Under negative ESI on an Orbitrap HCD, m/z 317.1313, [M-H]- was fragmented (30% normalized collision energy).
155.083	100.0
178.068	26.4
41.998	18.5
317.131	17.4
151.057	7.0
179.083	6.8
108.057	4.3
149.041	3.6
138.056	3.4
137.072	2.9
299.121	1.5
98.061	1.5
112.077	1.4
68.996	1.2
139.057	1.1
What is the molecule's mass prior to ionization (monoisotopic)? 318.1380. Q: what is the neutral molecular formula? C17H19FN2O3. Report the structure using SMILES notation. Cc1c(CNC(=O)C2CCN(C)C(=O)C2)oc2ccc(F)cc12.
